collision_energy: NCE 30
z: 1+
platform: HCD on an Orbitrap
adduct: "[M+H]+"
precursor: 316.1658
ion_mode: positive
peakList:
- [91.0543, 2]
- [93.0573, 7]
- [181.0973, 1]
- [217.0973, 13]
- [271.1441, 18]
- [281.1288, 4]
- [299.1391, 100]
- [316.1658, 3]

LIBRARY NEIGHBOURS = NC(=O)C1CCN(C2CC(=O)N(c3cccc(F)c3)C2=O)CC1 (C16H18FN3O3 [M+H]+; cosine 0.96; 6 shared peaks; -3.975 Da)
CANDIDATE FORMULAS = C17H21N3O3 (+0.7 ppm), C12H24F3N3OS (-2.2 ppm), C11H27Cl2N5O (-2.4 ppm), C14H28ClF2NS (-4.4 ppm); 17 CHNOPSFCl formulas within 5 ppm
FORMULA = C17H21N3O3
FRAGMENTS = 299.1391 C17H19N2O3+, 271.1441 C16H19N2O2+, 217.0973 C12H13N2O2+
RDBE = 9
CLASS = Amino acids, peptides, and analogues
SMILES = NC(=O)C1CCN(C2CC(=O)N(Cc3ccccc3)C2=O)CC1
NAME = 1-(1-benzyl-2,5-dioxopyrrolidin-3-yl)piperidine-4-carboxamide
